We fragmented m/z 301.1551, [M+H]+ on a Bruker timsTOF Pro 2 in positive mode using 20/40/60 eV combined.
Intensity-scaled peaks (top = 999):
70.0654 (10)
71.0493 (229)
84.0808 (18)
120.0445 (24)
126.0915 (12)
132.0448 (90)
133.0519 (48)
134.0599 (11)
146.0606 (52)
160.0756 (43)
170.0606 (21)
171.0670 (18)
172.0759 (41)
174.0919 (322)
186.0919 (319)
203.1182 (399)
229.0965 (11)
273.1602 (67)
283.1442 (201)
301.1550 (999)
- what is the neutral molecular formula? C17H20N2O3
- Give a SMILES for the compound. O=C(C1CCCO1)N1CCCC(c2nc3ccccc3o2)C1
